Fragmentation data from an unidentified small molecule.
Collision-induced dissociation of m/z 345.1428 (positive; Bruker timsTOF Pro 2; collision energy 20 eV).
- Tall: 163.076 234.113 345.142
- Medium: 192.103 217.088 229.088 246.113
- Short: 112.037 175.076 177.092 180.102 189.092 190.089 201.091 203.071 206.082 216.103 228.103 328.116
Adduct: [M+H]+
Formula: C16H19F3N2O3
Smiles: C1(C(=O)NCCc2ccc3c(c2)OCCO3)CN(CC(F)(F)F)C1
